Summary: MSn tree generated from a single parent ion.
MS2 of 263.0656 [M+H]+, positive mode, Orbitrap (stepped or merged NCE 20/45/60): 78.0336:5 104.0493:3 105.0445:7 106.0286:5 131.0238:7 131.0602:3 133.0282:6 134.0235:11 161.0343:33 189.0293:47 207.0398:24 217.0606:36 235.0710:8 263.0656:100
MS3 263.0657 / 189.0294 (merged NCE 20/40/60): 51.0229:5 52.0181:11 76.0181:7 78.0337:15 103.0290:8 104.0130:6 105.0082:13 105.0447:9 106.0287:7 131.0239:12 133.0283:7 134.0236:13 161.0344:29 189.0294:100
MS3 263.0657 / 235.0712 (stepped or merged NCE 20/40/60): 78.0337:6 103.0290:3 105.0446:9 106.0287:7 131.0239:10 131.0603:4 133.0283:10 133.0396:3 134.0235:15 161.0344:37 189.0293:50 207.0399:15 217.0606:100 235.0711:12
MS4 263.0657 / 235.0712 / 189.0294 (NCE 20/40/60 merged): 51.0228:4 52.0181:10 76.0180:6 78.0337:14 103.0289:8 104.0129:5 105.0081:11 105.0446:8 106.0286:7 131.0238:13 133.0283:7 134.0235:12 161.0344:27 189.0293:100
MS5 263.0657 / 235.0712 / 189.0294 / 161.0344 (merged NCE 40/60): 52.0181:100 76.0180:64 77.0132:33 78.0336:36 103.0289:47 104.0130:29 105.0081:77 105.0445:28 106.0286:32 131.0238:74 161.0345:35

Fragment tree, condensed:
C12H11N2O5+, minus C3H6O2 gives C9H5N2O3+
C12H11N2O5+, minus CO gives C11H11N2O4+, minus C2H6O gives C9H5N2O3+, minus CO gives C8H5N2O2+
{"formula": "C12H10N2O5", "name": "cinoxacin", "smiles": "CCn1nc(C(=O)O)c(=O)c2cc3c(cc21)OCO3"}
